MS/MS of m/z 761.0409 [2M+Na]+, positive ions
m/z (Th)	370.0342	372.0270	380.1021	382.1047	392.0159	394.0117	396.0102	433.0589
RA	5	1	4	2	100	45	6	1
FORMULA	C16H16ClNO3S2
INSTRUMENT	Bruker timsTOF Pro 2
COLLISION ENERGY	20 eV
CCS	267.9
